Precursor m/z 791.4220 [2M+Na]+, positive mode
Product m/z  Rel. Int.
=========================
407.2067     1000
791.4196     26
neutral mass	384.2161
formula	C21H28N4O3
instrument	Bruker timsTOF Pro 2
collision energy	20 eV
ccs	280.6
